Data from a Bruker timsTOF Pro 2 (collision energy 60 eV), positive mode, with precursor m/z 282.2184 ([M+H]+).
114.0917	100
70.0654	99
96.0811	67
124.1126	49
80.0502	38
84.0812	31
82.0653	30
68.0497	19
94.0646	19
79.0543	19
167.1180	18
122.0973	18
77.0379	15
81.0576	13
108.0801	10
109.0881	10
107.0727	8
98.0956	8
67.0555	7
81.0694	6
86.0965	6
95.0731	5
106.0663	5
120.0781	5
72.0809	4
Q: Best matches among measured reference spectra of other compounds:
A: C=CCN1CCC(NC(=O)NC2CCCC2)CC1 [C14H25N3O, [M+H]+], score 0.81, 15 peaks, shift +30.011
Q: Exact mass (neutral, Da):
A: 281.2103
Q: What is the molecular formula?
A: C15H27N3O2
Q: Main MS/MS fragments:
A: 124.1126 C8H14N+; 114.0917 C6H12NO+; 96.0811 C6H10N+; 80.0502 C5H6N+; 70.0654 C4H8N+
Q: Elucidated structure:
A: C1(NC(=O)CN(CCO)C2CC2)CCN(C2CC2)CC1
